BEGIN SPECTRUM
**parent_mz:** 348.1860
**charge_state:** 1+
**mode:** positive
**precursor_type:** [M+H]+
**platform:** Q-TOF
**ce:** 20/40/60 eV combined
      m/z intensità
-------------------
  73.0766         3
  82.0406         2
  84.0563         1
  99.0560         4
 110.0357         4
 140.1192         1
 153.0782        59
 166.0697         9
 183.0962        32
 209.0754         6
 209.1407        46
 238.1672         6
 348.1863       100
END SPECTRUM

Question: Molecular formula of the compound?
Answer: C17H25N5OS
Question: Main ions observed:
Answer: 238.1672 C11H20N5O+; 209.1407 C10H17N4O+; 183.0962 C9H15N2S+; 166.0697 C9H12NS+; 153.0782 C6H9N4O+
Question: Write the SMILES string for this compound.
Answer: CC(C)(C)n1cc(NC(=O)NCCN2CCc3sccc3C2)cn1
Question: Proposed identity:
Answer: 3-(1-tert-butyl-1H-pyrazol-4-yl)-1-(2-{4H,5H,6H,7H-thieno[3,2-c]pyridin-5-yl}ethyl)urea
